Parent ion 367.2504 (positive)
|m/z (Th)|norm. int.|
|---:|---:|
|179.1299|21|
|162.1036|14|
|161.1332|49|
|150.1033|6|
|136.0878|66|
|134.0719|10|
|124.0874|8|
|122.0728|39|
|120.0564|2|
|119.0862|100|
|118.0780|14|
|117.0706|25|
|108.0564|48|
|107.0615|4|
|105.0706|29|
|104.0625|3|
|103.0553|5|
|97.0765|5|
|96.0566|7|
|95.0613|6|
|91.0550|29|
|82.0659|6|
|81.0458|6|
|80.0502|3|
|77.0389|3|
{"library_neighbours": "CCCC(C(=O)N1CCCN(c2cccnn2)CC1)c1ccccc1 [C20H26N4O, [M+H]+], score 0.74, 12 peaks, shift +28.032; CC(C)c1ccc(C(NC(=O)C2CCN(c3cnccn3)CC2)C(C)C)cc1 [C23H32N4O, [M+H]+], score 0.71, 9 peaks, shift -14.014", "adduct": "[M+H]+", "candidate_formulas": "C22H30N4O (+3.2 ppm), C12H28F2N10O (+4.3 ppm), C14H34N6O3S (+5.0 ppm), C11H30N10O4 (-5.5 ppm), C16H35ClN4O3 (+9.2 ppm); 27 CHNOPSFCl formulas within 10 ppm", "formula": "C22H30N4O", "fragments": "161.1332 C12H17+, 136.0878 C7H10N3+, 122.0728 C6H8N3+, 119.0862 C9H11+, 108.0564 C5H6N3+", "diagnostic_ions": "91.0550 = benzyl/tropylium", "groups": "amide, benzene ring", "smiles": "CC(C)Cc1ccc(C(C)C(=O)N2CCCN(c3cccnn3)CC2)cc1", "instrument": "Bruker timsTOF Pro 2", "collision_energy": "60 eV", "ccs": "184.9"}
